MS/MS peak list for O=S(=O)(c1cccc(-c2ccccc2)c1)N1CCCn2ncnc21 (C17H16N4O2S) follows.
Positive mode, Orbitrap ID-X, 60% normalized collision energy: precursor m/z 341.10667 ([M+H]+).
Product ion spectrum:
70.03969 5
82.03965 7
84.05531 6
96.05528 8
97.06314 14
109.05058 15
123.06616 100
124.07398 40
